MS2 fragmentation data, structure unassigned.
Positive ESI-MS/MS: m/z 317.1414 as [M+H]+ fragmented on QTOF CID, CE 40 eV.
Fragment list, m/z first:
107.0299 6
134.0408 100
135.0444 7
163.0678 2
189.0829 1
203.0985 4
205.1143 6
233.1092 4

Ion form [M+H]+; neutral M computed as 317.1414 - 1.0073 = 316.1341.
With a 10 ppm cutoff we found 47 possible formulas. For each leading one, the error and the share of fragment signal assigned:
C16H17FN4O2 +1.8 ppm, 100%
C9H14F2N10O +6.7 ppm, 100%
C13H21FN4O2S -8.9 ppm, 97%
Although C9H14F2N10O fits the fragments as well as C16H17FN4O2 does, the formula is C16H17FN4O2 (+1.8 ppm, RDBE 10).
Observed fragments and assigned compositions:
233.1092 C13H14FN2O+, loss of C3H4N2O
205.1143 C12H14FN2+, loss of C4H4N2O2
203.0985 C12H12FN2+, loss of C4H6N2O2
134.0408 C8H5FN+, loss of C8H13N3O2
107.0299 C7H4F+, loss of C9H14N4O2
Assign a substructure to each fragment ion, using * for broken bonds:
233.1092 *C1CN(Cc2cc(C#N)ccc2F)CC(C)O1
205.1143 *CN(Cc1cc(C#N)ccc1F)CC(*)C
203.0985 *CN(Cc1cc(C#N)ccc1F)CC(*)C
134.0408 *Cc1cc(C#N)ccc1F
Record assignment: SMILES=Cc1noc(C2CN(Cc3cc(C#N)ccc3F)CC(C)O2)n1; formula=C16H17FN4O2
